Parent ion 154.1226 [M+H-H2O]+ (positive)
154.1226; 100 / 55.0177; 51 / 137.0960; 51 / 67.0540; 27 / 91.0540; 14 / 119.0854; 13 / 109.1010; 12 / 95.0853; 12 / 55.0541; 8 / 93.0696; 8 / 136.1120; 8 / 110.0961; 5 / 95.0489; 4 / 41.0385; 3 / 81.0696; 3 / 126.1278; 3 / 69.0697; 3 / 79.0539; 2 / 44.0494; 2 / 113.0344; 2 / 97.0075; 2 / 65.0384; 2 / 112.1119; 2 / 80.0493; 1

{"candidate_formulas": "C9H17NO2 (-0.2 ppm)", "formula": "C9H17NO2", "class": "Amino acids, peptides, and analogues", "smiles": "C(=O)(O)CC1(CN)CCCCC1", "name": "gabapentin", "instrument": "Orbitrap ID-X", "collision_energy": "stepped or merged NCE 20/30/60"}
